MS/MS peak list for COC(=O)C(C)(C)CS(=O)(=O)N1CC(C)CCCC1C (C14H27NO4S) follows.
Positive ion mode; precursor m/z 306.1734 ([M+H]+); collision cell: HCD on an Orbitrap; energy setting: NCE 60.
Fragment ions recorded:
≤ 5 %: m/z 41.039 [C3H5+]	57.070 [C4H9+]	73.065 [C4H9O+]	128.143 [C8H18N+]
5–30 %: m/z 55.054 [C4H7+]	69.070 [C5H9+]
> 30 %: m/z 59.049 [C3H7O+]
